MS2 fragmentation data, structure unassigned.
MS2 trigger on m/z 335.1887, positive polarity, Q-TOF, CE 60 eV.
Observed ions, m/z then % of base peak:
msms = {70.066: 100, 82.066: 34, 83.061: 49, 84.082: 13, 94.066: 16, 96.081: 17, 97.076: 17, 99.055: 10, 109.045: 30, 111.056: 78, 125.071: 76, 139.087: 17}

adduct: [M+H]+
formula: C17H23FN4O2
rdbe: 8
smiles: CN(Cc1ccccc1F)C(=O)CN1CCC2C(C1)NC(=O)N2C
